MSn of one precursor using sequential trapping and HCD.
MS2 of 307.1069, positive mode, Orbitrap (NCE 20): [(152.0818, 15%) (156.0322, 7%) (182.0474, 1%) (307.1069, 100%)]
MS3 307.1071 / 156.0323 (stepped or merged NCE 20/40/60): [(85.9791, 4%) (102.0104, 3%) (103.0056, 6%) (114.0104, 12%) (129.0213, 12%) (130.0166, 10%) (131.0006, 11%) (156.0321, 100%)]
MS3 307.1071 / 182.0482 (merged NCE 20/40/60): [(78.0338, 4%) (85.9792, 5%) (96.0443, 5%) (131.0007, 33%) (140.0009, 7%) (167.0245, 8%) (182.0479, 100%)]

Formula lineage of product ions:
C13H16ClN6O+, minus C7H9N3O gives C6H7ClN3+
C13H16ClN6O+, minus C5H7N3O gives C8H9ClN3+
{"adduct": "[M+H]+", "formula": "C13H15ClN6O", "smiles": "COc1ccnc(N2CCN(c3ncc(Cl)cn3)CC2)n1"}
